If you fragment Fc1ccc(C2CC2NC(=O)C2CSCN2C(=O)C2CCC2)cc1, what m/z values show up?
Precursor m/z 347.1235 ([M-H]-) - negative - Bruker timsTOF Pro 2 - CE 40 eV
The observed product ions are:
over 30%: [124.0775; 202.0673; 219.0944; 232.1149; 236.0550]
5 to 30%: [84.9751; 96.0458; 193.0495]
